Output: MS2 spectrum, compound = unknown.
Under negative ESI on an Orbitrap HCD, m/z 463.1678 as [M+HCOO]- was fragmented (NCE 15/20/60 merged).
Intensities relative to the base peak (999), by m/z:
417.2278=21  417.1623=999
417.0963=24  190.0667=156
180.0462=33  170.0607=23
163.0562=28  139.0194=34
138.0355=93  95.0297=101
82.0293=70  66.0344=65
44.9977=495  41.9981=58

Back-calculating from [M+HCOO]-, 463.1678 - 44.9982 yields a neutral mass of 418.1696 Da.
formula_candidates=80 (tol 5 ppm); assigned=C25H23FN2O3; error=+0.8 ppm; rdbe=15
Taking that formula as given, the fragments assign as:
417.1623 C25H22FN2O3-, loss of formic acid from the adduct (CH2O2)
190.0667 C14H8N-, loss of C12H16FNO5
180.0462 C9H7FNO2-, loss of C17H17NO3
95.0297 C6H4F-, loss of C20H20N2O5
82.0293 C4H4NO-, loss of C22H20FNO4
66.0344 C4H4N-, loss of C22H20FNO5
41.9981 CNO-, loss of C25H24FNO4; cyanate
Interpreted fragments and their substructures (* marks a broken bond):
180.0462 *C(O)CN(*)C(=O)c1ccc(F)cc1
95.0297 *c1ccc(F)cc1
82.0293 *C1CC(O)CN1*
Hence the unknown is O=C(NCc1ccc(-c2ccccc2)cc1)C1CC(O)CN1C(=O)c1ccc(F)cc1, corresponding to C25H23FN2O3.
